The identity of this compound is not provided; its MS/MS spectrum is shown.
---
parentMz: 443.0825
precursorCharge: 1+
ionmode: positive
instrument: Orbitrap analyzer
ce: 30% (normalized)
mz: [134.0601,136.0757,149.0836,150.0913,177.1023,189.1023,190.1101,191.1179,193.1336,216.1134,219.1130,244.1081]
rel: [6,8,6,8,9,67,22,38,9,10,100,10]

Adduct [M+H]+ -> M = 443.0825 - 1.0073 = 442.0752 Da
The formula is C19H19BrN6O2 (-0.1 ppm, RDBE 13).
Diagnostic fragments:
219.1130 C12H15N2O2+, loss of C7H5BrN4
193.1336 C11H17N2O+, loss of C8H3BrN4O
191.1179 C11H15N2O+, loss of C8H5BrN4O
190.1101 C11H14N2O+, loss of C8H6BrN4O
189.1023 C11H13N2O+, loss of C8H7BrN4O
177.1023 C10H13N2O+, loss of C9H7BrN4O
136.0757 C8H10NO+, loss of C11H10BrN5O
Match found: C19H19BrN6O2 / n1nn(-c2ccc(Br)cc2)nc1C(=O)N1CCN(c2ccccc2OC)CC1
